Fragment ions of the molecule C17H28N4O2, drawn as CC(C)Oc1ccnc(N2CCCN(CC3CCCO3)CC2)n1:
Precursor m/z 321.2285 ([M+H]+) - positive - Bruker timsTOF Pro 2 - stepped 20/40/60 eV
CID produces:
- +++, over 30%: 124.0510 [C5H6N3O+] / 142.1231 [C8H16NO+] / 152.0823 [C7H10N3O+] / 321.2289 [C17H29N4O2+]
- ++, 5 to 30%: 82.0286 [C4H4NO+] / 95.0242 [C4H3N2O+] / 98.0968 [C6H12N+] / 140.0821 / 140.1075 [C8H14NO+] / 178.0981 [C9H12N3O+] / 180.1135 [C9H14N3O+] / 194.1290 [C10H16N3O+] / 279.1819 [C14H23N4O2+]
- +, up to 5%: 72.0807 [C4H10N+] / 85.0648 [C5H9O+] / 94.0655 [C6H8N+] / 128.1072 [C7H14NO+] / 138.0670 [C6H8N3O+] / 150.0668 [C7H8N3O+] / 182.1292 [C9H16N3O+]
